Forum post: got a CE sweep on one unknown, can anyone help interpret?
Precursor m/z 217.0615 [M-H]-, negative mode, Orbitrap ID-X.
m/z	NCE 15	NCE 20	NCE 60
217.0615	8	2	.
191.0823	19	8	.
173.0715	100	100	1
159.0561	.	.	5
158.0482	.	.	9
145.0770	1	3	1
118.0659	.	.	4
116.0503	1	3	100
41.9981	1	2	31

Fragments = 173.0715 C10H9N2O-, 41.9981 CNO-
Formula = C11H10N2O3
Smiles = n1(CC(=O)O)cnc2c(C)cccc2c1=O
